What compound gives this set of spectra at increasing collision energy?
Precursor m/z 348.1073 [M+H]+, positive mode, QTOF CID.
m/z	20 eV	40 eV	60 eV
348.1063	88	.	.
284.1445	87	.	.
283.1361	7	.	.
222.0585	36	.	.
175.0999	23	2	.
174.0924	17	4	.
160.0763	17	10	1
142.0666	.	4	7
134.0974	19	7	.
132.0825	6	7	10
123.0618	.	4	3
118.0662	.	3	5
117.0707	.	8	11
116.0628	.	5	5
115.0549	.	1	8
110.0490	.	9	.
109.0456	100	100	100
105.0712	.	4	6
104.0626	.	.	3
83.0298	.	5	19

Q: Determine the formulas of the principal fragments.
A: 222.0585 C11H12NO2S+, 109.0456 C7H6F+
Q: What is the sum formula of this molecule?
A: C18H18FNO3S
Q: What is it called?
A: 2-[(3-fluorophenyl)methanesulfonyl]-1-(1,2,3,4-tetrahydroisoquinolin-2-yl)ethan-1-one
Q: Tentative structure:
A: O=C(CS(=O)(=O)Cc1cccc(F)c1)N1CCc2ccccc2C1
